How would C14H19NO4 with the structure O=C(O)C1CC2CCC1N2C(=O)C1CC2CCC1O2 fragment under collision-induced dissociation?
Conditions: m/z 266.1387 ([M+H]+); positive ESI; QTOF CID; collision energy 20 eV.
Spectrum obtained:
79.0546:4 81.0339:4 97.0657:5 124.0764:12 125.0604:8 142.0870:100 248.1285:6 266.1390:68
CCS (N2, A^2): 156.1
